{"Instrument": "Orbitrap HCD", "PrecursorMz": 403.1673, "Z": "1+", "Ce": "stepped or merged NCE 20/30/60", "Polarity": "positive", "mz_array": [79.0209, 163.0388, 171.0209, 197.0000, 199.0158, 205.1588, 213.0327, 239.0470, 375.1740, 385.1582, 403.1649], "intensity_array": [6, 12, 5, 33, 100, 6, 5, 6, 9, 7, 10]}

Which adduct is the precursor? [M+H]+
Based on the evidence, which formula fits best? C23H27ClO4
Putative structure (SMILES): CC(C=CC1(C)C(C)C=CC(=O)C1C)=CCc1c(O)c(Cl)c(C)c(C=O)c1O
What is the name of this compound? Ilicicolin E
